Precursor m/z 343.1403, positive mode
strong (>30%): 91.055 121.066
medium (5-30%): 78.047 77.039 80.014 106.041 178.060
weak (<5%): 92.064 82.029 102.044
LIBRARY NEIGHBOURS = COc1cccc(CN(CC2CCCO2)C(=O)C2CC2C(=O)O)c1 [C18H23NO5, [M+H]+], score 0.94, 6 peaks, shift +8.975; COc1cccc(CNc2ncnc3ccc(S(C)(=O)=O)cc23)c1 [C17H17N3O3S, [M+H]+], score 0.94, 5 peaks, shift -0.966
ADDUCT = [M+H]+
CANDIDATE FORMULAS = C17H18N4O4 (+0.6 ppm), C16H29Cl2FS (-6.1 ppm), C7H19ClF4N8O (+6.9 ppm), C19H22ClF3 (-9.3 ppm); 67 CHNOPSFCl formulas within 10 ppm
FORMULA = C17H18N4O4
SMILES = n1(C)c(C)c(C#N)c(=O)n(CC(=O)NCc2cccc(OC)c2)c1=O
NAME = 2-(5-cyano-3,4-dimethyl-2,6-dioxo-1,2,3,6-tetrahydropyrimidin-1-yl)-N-[(3-methoxyphenyl)methyl]acetamide
INSTRUMENT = Bruker timsTOF Pro 2
COLLISION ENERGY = 60 eV
CCS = 184.3
